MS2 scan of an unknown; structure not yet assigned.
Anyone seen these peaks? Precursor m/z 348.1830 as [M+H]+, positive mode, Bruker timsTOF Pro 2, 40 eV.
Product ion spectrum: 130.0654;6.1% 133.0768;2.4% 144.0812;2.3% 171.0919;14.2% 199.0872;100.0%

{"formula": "C20H21N5O", "smiles": "C1CN(C(=O)c2ccc(-n3nc(C)cc3C)cc2)CC1c1cnccn1"}
